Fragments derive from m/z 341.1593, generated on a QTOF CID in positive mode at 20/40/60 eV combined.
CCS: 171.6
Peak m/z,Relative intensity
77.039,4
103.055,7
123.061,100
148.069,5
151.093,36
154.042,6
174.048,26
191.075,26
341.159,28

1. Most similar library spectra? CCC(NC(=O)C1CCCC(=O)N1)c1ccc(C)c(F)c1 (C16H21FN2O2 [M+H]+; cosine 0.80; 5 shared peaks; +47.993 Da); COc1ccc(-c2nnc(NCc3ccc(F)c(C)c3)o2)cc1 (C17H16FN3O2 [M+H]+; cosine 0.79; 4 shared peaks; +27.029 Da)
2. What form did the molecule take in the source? [M+H]+
3. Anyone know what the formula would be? C16H19F3N4O
4. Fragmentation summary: 191.075 C6H9F2N4O+, 174.048 C6H6F2N3O+, 154.042 C6H5FN3O+, 148.069 C5H8F2N3+, 77.039 C6H5+
5. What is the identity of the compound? 3-[1-(2,2-difluoroethyl)-1H-pyrazol-3-yl]-1-[1-(4-fluoro-2-methylphenyl)propan-2-yl]urea
6. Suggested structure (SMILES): Cc1cc(F)ccc1CC(C)NC(=O)Nc1ccn(CC(F)F)n1
